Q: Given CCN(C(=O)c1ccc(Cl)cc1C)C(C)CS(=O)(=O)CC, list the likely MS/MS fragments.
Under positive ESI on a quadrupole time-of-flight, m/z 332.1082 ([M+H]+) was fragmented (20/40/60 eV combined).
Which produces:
over 30% | 125.016 [C7H6Cl+] 153.011 [C8H6ClO+]
5 to 30% | 89.039 [C7H5+] 105.070
up to 5% | 99.000
CCS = 171.7
